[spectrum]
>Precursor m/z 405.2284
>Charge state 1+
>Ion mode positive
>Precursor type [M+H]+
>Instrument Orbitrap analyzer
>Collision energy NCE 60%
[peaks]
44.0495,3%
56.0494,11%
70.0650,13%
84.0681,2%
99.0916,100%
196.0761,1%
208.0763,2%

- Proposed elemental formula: C24H28N4O2
- Structure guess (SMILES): O=C(NC1CCCC1)N1CCN(Cc2nc3cc(-c4ccccc4)ccc3o2)CC1
- State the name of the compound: N-cyclopentyl-4-[(5-phenyl-1,3-benzoxazol-2-yl)methyl]piperazine-1-carboxamide
